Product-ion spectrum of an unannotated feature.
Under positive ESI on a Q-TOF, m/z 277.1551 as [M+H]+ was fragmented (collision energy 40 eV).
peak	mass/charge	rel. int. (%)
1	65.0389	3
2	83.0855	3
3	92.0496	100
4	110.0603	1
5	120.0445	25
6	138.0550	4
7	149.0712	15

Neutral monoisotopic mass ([M+H]+): 277.1551 - 1.0073 = 276.1478 Da
formula_candidates=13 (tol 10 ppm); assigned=C15H20N2O3; error=+1.6 ppm; rdbe=7
Interpreting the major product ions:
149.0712 C8H9N2O+, loss of C7H12O2
138.0550 C7H8NO2+, loss of C8H13NO
120.0445 C7H6NO+, loss of C8H15NO2
92.0496 C6H6N+, loss of C9H15NO3
83.0855 C6H11+, loss of C9H10N2O3
Bond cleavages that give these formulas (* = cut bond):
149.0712 *CN(*)C(=O)c1cccc(C)n1
120.0445 *C(=O)c1cccc(C)n1
92.0496 *c1cccc(C)n1
83.0855 *C1CCCCC1
It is 2-[N-cyclohexyl-1-(6-methylpyridin-2-yl)formamido]acetic acid, C15H20N2O3; SMILES string Cc1cccc(C(=O)N(CC(=O)O)C2CCCCC2)n1.
